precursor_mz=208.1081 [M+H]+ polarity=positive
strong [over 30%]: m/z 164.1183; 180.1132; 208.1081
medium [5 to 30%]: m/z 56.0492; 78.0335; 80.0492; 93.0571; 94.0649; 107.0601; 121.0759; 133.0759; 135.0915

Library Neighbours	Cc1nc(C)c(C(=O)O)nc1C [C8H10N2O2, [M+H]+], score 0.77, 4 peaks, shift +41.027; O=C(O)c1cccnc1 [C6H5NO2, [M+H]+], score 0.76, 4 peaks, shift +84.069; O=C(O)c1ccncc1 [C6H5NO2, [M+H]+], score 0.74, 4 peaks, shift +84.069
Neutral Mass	207.1008
Formula	C10H13N3O2
Fragments	180.1132 C9H14N3O+; 164.1183 C9H14N3+; 121.0759 C7H9N2+; 107.0601 C6H7N2+; 78.0335 C5H4N+
Groups	carboxylic acid; secondary amine; pyridine; piperazine
Smiles	C1CN(c2ccnc(C(=O)O)c2)CCN1
Instrument	Orbitrap ID-X
Collision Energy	merged NCE 20/30/60
